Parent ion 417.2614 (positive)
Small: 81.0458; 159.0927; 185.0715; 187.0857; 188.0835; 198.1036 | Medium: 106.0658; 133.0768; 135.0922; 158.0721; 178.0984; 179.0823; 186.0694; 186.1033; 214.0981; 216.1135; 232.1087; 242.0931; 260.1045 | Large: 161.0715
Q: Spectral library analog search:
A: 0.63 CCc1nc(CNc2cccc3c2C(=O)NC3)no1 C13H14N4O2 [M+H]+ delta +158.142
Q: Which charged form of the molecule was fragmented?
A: [M+H]+
Q: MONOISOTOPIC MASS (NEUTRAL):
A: 416.2536
Q: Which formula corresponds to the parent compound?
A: C21H32N6O3
Q: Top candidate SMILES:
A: CC(C)NC(=O)c1cnn2c1CC(CNC(=O)CCc1nc(C(C)(C)C)no1)CC2
Q: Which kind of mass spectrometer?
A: Bruker timsTOF Pro 2
Q: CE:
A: 60 eV
Q: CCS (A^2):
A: 200.1
